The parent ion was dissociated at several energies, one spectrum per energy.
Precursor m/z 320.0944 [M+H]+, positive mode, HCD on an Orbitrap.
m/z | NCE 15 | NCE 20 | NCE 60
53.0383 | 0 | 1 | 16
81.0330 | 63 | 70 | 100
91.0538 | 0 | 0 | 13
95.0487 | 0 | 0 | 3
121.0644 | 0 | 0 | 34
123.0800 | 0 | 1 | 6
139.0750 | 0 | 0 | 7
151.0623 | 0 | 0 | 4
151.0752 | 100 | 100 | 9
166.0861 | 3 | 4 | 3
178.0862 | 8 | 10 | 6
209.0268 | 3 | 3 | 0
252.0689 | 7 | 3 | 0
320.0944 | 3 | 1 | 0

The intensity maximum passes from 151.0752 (C9H11O2+) at low energy to 81.0330 (C5H5O+) at high energy.
Question: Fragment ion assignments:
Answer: 151.0752 C9H11O2+; 121.0644 C8H9O+; 91.0538 C7H7+; 81.0330 C5H5O+; 53.0383 C4H5+
Question: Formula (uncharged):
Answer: C16H17NO4S
Question: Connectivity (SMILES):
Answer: COc1ccc(OC)c(C2SCC(=O)N2Cc2ccco2)c1
Question: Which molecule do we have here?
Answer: 2-(2,5-dimethoxyphenyl)-3-(2-furylmethyl)-1,3-thiazolidin-4-one
